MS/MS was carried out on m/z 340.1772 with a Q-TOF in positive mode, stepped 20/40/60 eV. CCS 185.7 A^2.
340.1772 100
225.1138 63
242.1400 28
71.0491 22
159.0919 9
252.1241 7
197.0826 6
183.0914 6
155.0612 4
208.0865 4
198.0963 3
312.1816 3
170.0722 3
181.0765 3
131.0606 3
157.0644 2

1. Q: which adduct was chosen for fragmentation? [M+H]+
2. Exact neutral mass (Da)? 339.1695
3. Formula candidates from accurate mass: C15H30FNO2S2 (-0.8 ppm), C18H21N5O2 (+1.2 ppm), C10H25N7O4S (+3.1 ppm), C12H26ClN5O4 (+7.6 ppm), C16H31Cl2NO2 (-9.6 ppm); 33 CHNOPSFCl formulas within 10 ppm
4. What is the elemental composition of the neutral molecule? C18H21N5O2
5. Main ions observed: 252.1241 C14H14N5+, 242.1400 C13H16N5+, 225.1138 C13H13N4+, 208.0865 C13H10N3+, 197.0826 C11H9N4+, 183.0914 C12H11N2+, 155.0612 C10H7N2+, 71.0491 C4H7O+
6. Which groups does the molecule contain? amide; nitrile; benzene ring; pyrazole
7. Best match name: N-[3-(5-amino-4-cyano-1-phenyl-1H-pyrazol-3-yl)propyl]oxolane-2-carboxamide
8. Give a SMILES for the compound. N#Cc1c(CCCNC(=O)C2CCCO2)nn(-c2ccccc2)c1N
